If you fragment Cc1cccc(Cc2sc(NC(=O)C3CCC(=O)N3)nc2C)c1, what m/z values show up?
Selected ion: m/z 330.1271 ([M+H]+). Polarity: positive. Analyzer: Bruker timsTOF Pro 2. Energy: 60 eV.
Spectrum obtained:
77.039 11 C6H5+
79.055 14 C6H7+
84.045 30 C4H6NO+
103.055 12 C8H7+
105.070 100 C8H9+
128.062 20
142.078 8
143.085 8
144.084 7
145.089 6
219.095 25 C12H15N2S+
257.111 12 C15H17N2S+
Collision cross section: 186.1
